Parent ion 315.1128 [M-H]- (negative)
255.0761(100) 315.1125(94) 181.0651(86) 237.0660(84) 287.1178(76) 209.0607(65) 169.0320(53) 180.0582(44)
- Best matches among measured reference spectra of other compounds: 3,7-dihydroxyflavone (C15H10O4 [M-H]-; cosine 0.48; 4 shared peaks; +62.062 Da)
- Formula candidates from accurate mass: C12H20N4O4S (-1.4 ppm), C12H26ClFN2S2 (-2.9 ppm), C12H17F5N2O2 (-3.0 ppm), C20H16N2O2 (-3.5 ppm), C13H21N2O5P (+4.0 ppm); 26 CHNOPSFCl formulas within 5 ppm
- Empirical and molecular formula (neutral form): C20H16N2O2
- Annotated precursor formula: C20H15N2O2-
- Write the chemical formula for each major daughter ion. 287.1178 C19H15N2O-, 237.0660 C14H9N2O2-, 181.0651 C13H9O-
- Which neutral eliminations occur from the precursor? CO (carbon monoxide) to 287.1178, C6H6 (benzene) to 237.0660
- What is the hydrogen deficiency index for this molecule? 14
- SMILES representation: O=C(NCc1cccnc1)c1ccccc1C(=O)c1ccccc1
- Name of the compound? 2-benzoyl-N-(3-pyridinylmethyl)benzamide
- Instrument: Orbitrap ID-X
- CE: 30% (normalized)
